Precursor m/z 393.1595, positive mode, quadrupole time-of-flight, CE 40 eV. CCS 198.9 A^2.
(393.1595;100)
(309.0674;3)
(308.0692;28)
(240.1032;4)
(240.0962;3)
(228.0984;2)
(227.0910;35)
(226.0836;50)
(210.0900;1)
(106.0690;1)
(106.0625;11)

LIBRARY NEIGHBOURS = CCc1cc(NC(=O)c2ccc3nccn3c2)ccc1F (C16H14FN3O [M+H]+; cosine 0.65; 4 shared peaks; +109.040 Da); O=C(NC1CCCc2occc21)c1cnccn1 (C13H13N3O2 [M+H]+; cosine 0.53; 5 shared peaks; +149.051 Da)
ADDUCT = [M+Na]+
NEUTRAL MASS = 370.1693
CANDIDATE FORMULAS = C23H27ClO2 (+0.9 ppm), C21H23FN2O3 (+2.7 ppm), C21H26N2O2S (-3.3 ppm), C24H22N2O2 (+5.8 ppm), C8H23ClF4N10 (-7.8 ppm); 72 CHNOPSFCl formulas within 10 ppm
FORMULA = C21H23FN2O3
FRAGMENTS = 308.0692 C16H12FNNaO3+, 227.0910 C12H14NNaO2+, 226.0836 C12H13NNaO2+, 106.0625 C5H9NNa+
RDBE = 11
SMILES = N1(C(=O)c2ccccc2OCC(=O)NCc2ccc(F)cc2)CCCCC1
